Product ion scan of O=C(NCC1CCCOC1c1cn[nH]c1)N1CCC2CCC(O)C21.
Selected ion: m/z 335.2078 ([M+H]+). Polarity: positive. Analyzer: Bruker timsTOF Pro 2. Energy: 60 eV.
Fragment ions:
intense (> 30 %): m/z 154.0868 [C8H12NO2+] 136.0763 [C8H10NO+] 126.0920 [C7H12NO+] 109.0655 [C7H9O+] 108.0815 [C7H10N+] 94.0670 [C6H8N+] 93.0707 [C7H9+] 91.0551 [C7H7+] 81.0708 [C6H9+] 81.0455 [C4H5N2+] 77.0395 [C6H5+]
moderate (5–30 %): m/z 82.0663 [C5H8N+]
